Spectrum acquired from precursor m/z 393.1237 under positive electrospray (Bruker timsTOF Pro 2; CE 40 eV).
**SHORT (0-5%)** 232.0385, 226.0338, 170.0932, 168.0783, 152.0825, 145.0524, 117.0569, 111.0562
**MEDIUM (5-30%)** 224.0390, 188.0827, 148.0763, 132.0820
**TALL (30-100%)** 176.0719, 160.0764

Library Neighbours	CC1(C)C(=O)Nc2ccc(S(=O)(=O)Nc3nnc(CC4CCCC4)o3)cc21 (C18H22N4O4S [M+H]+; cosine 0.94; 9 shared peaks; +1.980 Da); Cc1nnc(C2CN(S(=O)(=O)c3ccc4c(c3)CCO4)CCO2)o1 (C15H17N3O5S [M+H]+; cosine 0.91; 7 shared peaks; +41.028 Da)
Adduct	[M+H]+
Neutral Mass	392.1154
Candidate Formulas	C18H16N8OS (-0.9 ppm), C17H20N4O5S (+2.5 ppm), C22H17F5O (-9.0 ppm); 163 CHNOPSFCl formulas within 10 ppm
Formula	C17H20N4O5S
Precursor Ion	C17H21N4O5S+
Fragments	224.0390 C10H10NO3S+; 160.0764 C10H10NO+; 148.0763 C9H10NO+
Rdbe	10
Groups	lactam, sulfonamide, benzene ring, morpholine
Smiles	Cc1nnc(C2CN(S(=O)(=O)c3ccc4c(c3)C(C)(C)C(=O)N4)CCO2)o1
Name	3,3-dimethyl-5-{[2-(5-methyl-1,3,4-oxadiazol-2-yl)morpholin-4-yl]sulfonyl}-2,3-dihydro-1H-indol-2-one
